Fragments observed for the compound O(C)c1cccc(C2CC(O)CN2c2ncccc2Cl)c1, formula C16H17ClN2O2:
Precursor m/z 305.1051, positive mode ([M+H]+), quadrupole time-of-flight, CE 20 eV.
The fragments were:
129.022 31 (C5H6ClN2+); 144.058 7; 159.081 48 (C11H11O+);
171.032 100 (C7H8ClN2O+); 287.095 49 (C16H16ClN2O+); 305.106 32 (C16H18ClN2O2+)
